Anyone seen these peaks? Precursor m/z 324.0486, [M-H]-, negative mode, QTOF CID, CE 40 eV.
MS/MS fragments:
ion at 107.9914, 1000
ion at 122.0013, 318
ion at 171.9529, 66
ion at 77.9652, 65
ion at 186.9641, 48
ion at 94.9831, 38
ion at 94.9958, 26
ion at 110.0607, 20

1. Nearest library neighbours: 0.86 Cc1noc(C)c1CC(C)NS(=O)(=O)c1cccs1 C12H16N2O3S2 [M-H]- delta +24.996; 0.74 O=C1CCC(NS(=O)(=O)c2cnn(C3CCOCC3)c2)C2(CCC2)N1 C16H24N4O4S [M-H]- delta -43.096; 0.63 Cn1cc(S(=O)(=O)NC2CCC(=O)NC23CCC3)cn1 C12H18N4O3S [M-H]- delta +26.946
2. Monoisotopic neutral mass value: 325.0555
3. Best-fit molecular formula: C13H15N3O3S2
4. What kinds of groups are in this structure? nitrile, sulfonamide, thiophene
5. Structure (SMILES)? Cc1noc(C)c1CC(C)NS(=O)(=O)c1ccc(C#N)s1
6. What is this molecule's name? 5-cyano-N-[1-(3,5-dimethyl-1,2-oxazol-4-yl)propan-2-yl]thiophene-2-sulfonamide
